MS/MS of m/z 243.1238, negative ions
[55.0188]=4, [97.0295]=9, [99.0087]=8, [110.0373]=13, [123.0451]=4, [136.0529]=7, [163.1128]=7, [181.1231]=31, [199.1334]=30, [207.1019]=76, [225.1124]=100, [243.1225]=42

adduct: [M-H]-
formula: C12H20O5
precursor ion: C12H19O5-
fragments: 225.1124 C12H17O4-, 207.1019 C12H15O3-, 199.1334 C11H19O3-, 181.1231 C11H17O2-, 110.0373 C6H6O2-
smiles: O=C(O)CCCCCCCC(=O)CCC(=O)O
name: 4-Oxododecanedioic acid
instrument: Orbitrap ID-X, MSn scans merged into one pseudo-MS2
collision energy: NCE 20/30/40/60 merged
